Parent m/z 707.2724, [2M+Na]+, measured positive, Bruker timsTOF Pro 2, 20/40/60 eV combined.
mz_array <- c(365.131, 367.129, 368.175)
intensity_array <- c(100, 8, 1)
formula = C16H23FN2O3S
rdbe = 6
